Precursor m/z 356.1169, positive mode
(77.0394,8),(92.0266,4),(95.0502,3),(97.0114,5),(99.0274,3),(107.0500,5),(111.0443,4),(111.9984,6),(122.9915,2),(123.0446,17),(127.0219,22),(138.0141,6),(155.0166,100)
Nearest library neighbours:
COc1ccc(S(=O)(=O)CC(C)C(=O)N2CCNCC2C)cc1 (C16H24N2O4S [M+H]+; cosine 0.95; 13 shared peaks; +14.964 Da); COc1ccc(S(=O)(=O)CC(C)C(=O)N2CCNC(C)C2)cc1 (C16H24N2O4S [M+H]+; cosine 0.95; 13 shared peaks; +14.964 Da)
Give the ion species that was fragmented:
[M+H]+
MolecularFormula:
C16H21NO6S
Which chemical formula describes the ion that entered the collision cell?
C16H22NO6S+
Loss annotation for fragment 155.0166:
C9H15NO4
Enter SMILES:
OC(=O)C1CCCN1C(=O)C(C)CS(=O)(=O)c1ccc(OC)cc1
Which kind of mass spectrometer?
Bruker timsTOF Pro 2
Which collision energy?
60 eV
Collision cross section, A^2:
180.8
